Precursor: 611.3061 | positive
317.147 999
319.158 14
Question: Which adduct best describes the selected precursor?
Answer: [2M+Na]+
Question: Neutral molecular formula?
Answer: C15H22N2O4
Question: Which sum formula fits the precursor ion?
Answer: C30H44N4NaO8+
Question: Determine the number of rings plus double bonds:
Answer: 6
Question: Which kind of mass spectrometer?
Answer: Bruker timsTOF Pro 2
Question: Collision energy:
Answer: 60 eV
Question: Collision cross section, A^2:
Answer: 255.3
